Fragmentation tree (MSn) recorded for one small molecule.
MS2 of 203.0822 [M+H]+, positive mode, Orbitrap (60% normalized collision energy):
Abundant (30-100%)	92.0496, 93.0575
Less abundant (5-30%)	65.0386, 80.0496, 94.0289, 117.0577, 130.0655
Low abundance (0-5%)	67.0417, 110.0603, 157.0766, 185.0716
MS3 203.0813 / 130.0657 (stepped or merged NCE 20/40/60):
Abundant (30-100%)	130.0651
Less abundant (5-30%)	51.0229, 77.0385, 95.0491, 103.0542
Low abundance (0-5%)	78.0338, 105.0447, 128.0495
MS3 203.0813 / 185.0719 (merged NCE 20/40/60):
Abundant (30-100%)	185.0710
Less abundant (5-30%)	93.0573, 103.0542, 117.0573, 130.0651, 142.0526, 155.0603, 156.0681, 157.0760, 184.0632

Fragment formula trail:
C11H11N2O2+, minus H2O gives C11H9N2O+
1. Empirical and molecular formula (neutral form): C11H10N2O2
2. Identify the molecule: 1-(pyridin-3-ylmethyl)-1H-pyrrole-2-carboxylic acid
3. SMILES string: O=C(O)c1cccn1Cc1cccnc1
